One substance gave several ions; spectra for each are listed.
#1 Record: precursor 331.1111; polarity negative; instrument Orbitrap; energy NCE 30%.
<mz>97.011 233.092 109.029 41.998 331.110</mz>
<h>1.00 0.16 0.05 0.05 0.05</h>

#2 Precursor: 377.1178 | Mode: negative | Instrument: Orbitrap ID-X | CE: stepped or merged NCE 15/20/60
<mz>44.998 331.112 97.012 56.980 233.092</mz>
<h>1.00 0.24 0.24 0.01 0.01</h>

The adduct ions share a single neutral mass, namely 332.1184 from 331.1111 as [M-H]-, 332.1196 from 377.1178 as [M+HCOO]-.
FORMULA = C17H20N2O3S
FRAGMENTS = from the [M+HCOO]- precursor, 331.112 C17H19N2O3S-, 97.012 C5H5S-
SMILES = Cc1csc(C(=O)NCC2CCN(C(=O)c3ccoc3)CC2)c1
